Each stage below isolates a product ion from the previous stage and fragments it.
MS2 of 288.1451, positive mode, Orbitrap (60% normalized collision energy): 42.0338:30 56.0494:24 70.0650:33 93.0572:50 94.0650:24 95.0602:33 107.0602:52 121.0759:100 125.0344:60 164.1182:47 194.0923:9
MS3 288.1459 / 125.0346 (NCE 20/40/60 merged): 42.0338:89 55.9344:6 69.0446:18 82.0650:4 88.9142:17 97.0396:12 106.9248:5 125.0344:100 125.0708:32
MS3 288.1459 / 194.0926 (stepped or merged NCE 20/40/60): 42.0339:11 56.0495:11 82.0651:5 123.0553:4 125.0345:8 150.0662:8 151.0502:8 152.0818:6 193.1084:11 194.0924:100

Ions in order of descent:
C14H18N5O2+, minus C9H13N3 gives C5H5N2O2+
C14H18N5O2+, minus C5H6N2 gives C9H12N3O2+
1. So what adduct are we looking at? [M+H]+
2. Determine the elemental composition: C14H17N5O2
3. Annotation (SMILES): Cn1c(C(=O)N2CCN(c3ccncc3)CC2)c[nH]c1=O
